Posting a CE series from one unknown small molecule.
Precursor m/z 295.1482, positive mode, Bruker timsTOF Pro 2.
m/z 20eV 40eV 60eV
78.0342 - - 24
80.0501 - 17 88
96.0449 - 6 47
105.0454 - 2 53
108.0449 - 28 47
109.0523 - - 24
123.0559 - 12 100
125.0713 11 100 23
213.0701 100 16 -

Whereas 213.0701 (C9H13N2O2S+) is the most intense fragment under gentle conditions, 123.0559 (C6H7N2O+) prevails under harsh ones.
ADDUCT: [M+H]+
FRAGMENTS: 213.0701 C9H13N2O2S+; 125.0713 C6H9N2O+; 123.0559 C6H7N2O+; 109.0523 C6H7NO+; 108.0449 C6H6NO+; 105.0454 C6H5N2+; 96.0449 C5H6NO+; 80.0501 C5H6N+
FORMULA: C15H22N2O2S
SMILES: c1c(CNC(=O)CSC)ccnc1OC1CCCCC1
